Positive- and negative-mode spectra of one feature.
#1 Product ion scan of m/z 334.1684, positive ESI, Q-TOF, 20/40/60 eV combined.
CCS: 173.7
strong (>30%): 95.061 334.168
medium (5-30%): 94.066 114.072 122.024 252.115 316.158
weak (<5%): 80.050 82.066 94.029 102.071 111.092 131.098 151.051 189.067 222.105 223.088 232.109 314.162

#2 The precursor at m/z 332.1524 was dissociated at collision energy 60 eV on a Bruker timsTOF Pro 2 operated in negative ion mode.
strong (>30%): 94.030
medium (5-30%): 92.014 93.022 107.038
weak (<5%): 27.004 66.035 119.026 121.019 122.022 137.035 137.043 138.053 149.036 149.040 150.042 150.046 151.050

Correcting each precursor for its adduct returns 333.1611 from 334.1684 as [M+H]+; 333.1597 from 332.1524 as [M-H]-.
Formula	C16H20FN5O2
Fragments	from the [M+H]+ precursor, 316.158 C16H19FN5O+, 252.115 C12H15FN3O2+, 122.024 C6H4NO2+, 95.061 C5H7N2+, 94.066 C6H8N+
Smiles	Cn1ccnc1CN1CC(F)CC1CNC(=O)c1cccnc1O
